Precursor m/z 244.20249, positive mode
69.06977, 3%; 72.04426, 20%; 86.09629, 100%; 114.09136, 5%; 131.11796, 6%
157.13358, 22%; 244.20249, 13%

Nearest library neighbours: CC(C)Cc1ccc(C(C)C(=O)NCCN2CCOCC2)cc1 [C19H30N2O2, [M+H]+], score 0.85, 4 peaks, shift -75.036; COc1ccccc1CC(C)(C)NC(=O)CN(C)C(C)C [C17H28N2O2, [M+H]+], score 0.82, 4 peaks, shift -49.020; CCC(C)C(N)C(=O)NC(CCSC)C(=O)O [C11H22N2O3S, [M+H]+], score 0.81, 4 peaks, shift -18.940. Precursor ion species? [M+H]+. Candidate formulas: C12H25N3O2 (+2.2 ppm). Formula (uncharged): C12H25N3O2. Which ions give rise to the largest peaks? 157.13358 C8H17N2O+, 131.11796 C6H15N2O+, 114.09136 C6H12NO+, 86.09629 C5H12N+, 72.04426 C3H6NO+. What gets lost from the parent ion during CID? C4H9NO (morpholine) to 157.13358. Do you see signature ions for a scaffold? 86.09629 = leucine/isoleucine immonium. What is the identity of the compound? (2S,3S)-2-Amino-3-methyl-N-(2-morpholinoethyl)pentanamide. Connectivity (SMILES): CCC(C)C(N)C(=O)NCCN1CCOCC1. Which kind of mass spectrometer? Orbitrap ID-X. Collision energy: NCE 30.
